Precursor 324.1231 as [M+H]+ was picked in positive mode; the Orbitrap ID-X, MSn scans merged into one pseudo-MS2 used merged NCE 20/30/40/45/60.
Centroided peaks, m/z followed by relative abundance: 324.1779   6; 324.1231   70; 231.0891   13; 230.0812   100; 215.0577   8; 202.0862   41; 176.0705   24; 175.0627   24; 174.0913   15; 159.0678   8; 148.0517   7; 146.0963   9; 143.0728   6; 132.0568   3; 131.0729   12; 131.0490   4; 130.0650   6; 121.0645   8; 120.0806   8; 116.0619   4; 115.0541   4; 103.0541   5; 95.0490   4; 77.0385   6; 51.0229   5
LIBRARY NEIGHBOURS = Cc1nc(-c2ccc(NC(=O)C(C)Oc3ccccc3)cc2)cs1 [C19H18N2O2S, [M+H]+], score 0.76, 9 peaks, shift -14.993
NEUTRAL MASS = 323.1158
CANDIDATE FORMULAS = C19H17NO4 (+0.2 ppm), C11H19ClFN5O3 (-0.7 ppm), C9H15F2N7O4 (+1.4 ppm), C20H13N5 (-3.9 ppm); 27 CHNOPSFCl formulas within 5 ppm
FORMULA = C19H17NO4
RDBE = 12
SMILES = Cc1cc(=O)oc2cc(NC(=O)C(C)Oc3ccccc3)ccc12
NAME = N-(4-methyl-2-oxo-2H-chromen-7-yl)-2-phenoxypropanamide
